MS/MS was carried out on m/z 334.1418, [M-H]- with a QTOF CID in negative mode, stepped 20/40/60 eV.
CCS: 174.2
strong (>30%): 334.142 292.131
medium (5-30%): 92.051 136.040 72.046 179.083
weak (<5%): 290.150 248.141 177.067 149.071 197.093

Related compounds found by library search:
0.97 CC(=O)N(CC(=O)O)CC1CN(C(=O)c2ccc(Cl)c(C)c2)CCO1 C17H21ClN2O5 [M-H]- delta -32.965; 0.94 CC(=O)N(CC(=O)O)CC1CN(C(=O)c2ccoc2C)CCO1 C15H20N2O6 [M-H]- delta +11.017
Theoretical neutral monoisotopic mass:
335.1481
Give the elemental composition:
C16H21N3O5
Any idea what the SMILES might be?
CC(=O)N(CC(=O)O)CC1CN(C(=O)c2cncc(C)c2)CCO1
